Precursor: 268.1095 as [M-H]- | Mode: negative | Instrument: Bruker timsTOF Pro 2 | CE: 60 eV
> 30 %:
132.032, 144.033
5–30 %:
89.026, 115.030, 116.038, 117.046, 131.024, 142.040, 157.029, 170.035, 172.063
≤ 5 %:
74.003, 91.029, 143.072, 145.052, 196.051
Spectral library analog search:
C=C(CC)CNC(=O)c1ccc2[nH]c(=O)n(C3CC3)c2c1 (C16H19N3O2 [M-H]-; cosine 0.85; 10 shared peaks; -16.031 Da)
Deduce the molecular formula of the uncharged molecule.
C15H15N3O2
Major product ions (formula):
144.033 C8H4N2O-; 132.032 C7H4N2O-; 115.030 C7H3N2-
Present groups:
amide; benzene ring; imidazole; alkyne
Give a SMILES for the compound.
CC#CCNC(=O)c1ccc2[nH]c(=O)n(C3CC3)c2c1
